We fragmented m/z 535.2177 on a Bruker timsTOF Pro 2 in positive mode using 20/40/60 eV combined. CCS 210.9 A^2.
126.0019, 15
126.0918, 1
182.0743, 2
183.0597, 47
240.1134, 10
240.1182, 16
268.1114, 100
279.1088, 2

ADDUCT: [2M+H]+
FORMULA: C12H17N3O2S
FRAGMENTS: 268.1114 C12H18N3O2S+; 183.0597 C8H11N2OS+; 126.0019 C5H4NOS+
SMILES: CCC1C(=O)N(C)CCN1C(=O)c1cc(C)sn1
NAME: 3-ethyl-1-methyl-4-(5-methyl-1,2-thiazole-3-carbonyl)piperazin-2-one
